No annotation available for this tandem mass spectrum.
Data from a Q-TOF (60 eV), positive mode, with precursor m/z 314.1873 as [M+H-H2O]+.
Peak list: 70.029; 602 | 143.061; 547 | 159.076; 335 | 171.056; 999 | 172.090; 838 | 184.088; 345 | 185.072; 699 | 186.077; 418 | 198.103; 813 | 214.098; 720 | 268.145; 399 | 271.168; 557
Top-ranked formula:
C18H25N3O3
Proposed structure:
O=C(CN(CCCO)C1CC1)Nc1ccccc1N1CCCC1=O
